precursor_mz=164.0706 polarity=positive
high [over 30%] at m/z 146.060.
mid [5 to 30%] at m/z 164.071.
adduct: [M+H]+
neutral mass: 163.0633
candidate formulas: C9H9NO2 (0.0 ppm)
formula: C9H9NO2
smiles: OC(=O)c1cccc2c1NCC2
instrument: Orbitrap ID-X
collision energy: NCE 15
